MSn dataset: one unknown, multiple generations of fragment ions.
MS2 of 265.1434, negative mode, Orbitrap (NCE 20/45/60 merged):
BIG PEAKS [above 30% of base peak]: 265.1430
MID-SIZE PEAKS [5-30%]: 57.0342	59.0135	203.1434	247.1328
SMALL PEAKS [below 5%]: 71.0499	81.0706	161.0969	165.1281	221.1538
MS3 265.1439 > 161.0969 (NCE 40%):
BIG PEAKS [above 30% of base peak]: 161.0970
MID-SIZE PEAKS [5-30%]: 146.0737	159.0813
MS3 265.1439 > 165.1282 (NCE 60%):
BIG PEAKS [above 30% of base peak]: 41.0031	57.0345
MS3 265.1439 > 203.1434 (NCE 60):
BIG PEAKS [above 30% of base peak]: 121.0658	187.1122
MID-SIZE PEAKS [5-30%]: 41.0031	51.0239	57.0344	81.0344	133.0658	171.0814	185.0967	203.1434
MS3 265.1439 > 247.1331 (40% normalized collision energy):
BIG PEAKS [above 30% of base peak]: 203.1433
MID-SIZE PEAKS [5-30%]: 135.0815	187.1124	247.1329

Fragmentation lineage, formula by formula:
C15H21O4- -(C4H8O3)-> C11H13O-
C15H21O4- -(C4H4O3)-> C11H17O-
C15H21O4- -(CH2O3)-> C14H19O-
C15H21O4- -(H2O)-> C15H19O3-
{"adduct": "[M-H]-", "formula": "C15H22O4", "smiles": "C1CC2(C)CCC(C(=C)C(=O)O)CC2(C(C)=O)C1O", "name": "Cyperanic acid"}
